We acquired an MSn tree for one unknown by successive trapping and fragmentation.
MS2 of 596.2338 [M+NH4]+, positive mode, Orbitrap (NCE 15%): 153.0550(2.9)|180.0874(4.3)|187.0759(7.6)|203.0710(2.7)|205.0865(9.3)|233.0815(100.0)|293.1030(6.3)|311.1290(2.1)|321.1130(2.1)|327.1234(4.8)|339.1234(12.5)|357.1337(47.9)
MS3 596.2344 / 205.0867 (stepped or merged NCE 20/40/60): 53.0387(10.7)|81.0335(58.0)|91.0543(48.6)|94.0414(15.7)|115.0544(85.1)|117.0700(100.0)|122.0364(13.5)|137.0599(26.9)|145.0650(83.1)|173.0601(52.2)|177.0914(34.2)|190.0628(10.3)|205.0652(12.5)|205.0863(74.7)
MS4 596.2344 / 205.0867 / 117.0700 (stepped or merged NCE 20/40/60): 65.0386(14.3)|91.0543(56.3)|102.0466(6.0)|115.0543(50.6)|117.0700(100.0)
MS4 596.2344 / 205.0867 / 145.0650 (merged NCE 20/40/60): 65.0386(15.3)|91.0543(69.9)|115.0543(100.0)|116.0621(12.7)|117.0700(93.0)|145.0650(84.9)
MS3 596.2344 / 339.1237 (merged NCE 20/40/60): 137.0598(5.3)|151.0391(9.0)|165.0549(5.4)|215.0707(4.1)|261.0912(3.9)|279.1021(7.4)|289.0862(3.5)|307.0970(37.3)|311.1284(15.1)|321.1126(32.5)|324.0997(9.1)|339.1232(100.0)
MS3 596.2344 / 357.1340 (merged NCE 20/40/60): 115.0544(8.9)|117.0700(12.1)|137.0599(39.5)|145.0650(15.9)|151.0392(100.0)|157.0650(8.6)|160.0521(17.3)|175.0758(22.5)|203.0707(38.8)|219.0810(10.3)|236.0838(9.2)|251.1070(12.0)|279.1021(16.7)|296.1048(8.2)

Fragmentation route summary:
C28H38NO13+, minus C16H25NO10 gives C12H13O3+, minus C3H4O3 gives C9H9+
C28H38NO13+, minus C16H25NO10 gives C12H13O3+, minus C2H4O2 gives C10H9O+
C28H38NO13+, minus C8H19NO8 gives C20H19O5+
C28H38NO13+, minus C8H17NO7 gives C20H21O6+
Best-fit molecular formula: C28H34O13. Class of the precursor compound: Lignans, neolignans and related compounds > Lignan glycosides. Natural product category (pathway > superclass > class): Shikimates and Phenylpropanoids > Lignans. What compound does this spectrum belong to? 8-Hydroxypinoresinol-acetat. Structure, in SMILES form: COc1cc(C2OCC3(OC(C)=O)C(c4ccc(OC5OC(CO)C(O)C(O)C5O)c(OC)c4)OCC23)ccc1O. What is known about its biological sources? Olea europaea.
